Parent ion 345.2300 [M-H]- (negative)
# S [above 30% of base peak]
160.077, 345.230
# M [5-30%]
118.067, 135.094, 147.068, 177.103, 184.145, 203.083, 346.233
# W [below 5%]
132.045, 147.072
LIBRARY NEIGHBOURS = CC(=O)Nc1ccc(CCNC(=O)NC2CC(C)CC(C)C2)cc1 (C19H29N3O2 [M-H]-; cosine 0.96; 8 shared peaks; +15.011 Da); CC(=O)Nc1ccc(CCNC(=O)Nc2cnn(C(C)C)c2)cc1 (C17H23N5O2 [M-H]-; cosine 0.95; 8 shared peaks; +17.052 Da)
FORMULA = C19H30N4O2
FRAGMENTS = 203.083 C11H11N2O2-; 184.145 C9H18N3O-; 177.103 C10H13N2O-; 160.077 C10H10NO-; 118.067 C8H8N-
SMILES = O=C(C)Nc1ccc(CCNC(=O)NCCN2CCCCC2C)cc1
INSTRUMENT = Bruker timsTOF Pro 2
COLLISION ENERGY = stepped 20/40/60 eV
CCS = 184.2
